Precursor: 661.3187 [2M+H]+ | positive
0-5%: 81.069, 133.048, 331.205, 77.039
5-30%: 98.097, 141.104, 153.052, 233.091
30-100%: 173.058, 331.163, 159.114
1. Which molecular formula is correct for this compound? C16H21F3N2O2
2. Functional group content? alcohol; urea; benzene ring; trifluoromethyl
3. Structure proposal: c1cc(C(F)(F)F)ccc1C(C)NC(=O)NC1CCC(O)CC1
4. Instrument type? Bruker timsTOF Pro 2
5. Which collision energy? 60 eV
6. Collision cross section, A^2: 256.6
